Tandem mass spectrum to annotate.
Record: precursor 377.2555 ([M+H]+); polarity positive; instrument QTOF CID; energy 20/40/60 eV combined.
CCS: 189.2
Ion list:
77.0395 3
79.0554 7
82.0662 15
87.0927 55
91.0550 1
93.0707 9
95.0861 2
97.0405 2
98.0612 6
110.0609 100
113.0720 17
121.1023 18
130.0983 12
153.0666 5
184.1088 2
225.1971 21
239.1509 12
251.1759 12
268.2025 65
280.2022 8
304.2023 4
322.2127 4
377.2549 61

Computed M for [M+H]+: 377.2555 - 1.0073 = 376.2482
formula_candidates=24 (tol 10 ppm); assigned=C20H32N4O3; error=+2.1 ppm; rdbe=7
My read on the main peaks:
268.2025 C14H26N3O2+, loss of C6H7NO
251.1759 C14H23N2O2+, loss of C6H10N2O
225.1971 C13H25N2O+, loss of C7H8N2O2
130.0983 C5H12N3O+, loss of C15H21NO2
121.1023 C9H13+, loss of C11H20N4O3
113.0720 C5H9N2O+, loss of C15H24N2O2
110.0609 C6H8NO+, loss of C14H25N3O2
87.0927 C4H11N2+, loss of C16H22N2O3
82.0662 C5H8N+, loss of C15H25N3O3
Fragment-to-structure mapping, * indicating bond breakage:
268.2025 *NC(=O)N1CCN(C(=O)CCC2CCCCC2)CC1
251.1759 *C(=O)N1CCN(C(=O)CCC2CCCCC2)CC1
225.1971 *N1CCN(C(=O)CCC2CCCCC2)CC1
130.0983 *NC(=O)N1CCN(*)CC1
Result: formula C20H32N4O3, SMILES n1cc(CNC(=O)N2CCN(C(=O)CCC3CCCCC3)CC2)oc1CC
